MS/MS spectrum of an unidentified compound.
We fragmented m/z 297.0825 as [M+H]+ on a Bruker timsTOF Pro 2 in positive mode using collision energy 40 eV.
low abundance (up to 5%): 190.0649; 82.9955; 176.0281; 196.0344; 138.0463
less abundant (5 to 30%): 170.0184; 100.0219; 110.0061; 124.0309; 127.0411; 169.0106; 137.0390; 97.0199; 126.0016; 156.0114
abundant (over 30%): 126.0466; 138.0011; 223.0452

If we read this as [M+H]+, the neutral should be 297.0825 - 1.0073 = 296.0752 Da.
Of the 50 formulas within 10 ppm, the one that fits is C12H13FN4O2S (+3.0 ppm, RDBE 8).
Working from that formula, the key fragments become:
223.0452 C9H8FN4S+, loss of C3H6O2
138.0011 C6H4NOS+, loss of C6H10FN3O
126.0466 C5H5FN3+, loss of C7H9NO2S
124.0309 C5H3FN3+, loss of C7H11NO2S
110.0061 C5H4NS+, loss of C7H10FN3O2
100.0219 C4H6NS+, loss of C8H8FN3O2
97.0199 C4H2FN2+, loss of C8H12N2O2S
Substructure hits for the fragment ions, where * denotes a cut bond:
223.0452 *c1nc(CNc2cc(F)ncn2)sc1C
138.0011 *Cc1nc(C(*)=O)c(C)s1
126.0466 *CNc1cc(F)ncn1
124.0309 *CNc1cc(F)ncn1
ID: CCOC(=O)c1nc(CNc2cc(F)ncn2)sc1C  FORMULA: C12H13FN4O2S
